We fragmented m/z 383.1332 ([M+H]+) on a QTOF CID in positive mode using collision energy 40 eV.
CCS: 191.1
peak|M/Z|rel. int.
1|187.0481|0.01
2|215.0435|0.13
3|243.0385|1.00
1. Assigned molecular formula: C17H17F3N4O3
2. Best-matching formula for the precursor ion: C17H18F3N4O3+
3. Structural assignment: O=C(c1ccc2c(c1)[nH]c(=O)n2CC(F)(F)F)N1CCN2C(=O)CCC2C1
